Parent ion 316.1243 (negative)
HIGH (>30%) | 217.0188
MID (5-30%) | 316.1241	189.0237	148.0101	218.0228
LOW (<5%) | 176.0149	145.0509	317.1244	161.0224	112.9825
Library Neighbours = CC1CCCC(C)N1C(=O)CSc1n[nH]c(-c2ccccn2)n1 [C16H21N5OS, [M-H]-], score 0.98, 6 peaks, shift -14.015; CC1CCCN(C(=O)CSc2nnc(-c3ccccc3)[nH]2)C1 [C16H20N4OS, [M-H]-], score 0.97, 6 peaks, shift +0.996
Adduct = [M-H]-
Formula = C15H19N5OS
Smiles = CC1CCCCN1C(=O)CSc1n[nH]c(-c2ccccn2)n1
Instrument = Bruker timsTOF Pro 2
Collision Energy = 20/40/60 eV combined
Ccs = 177.3
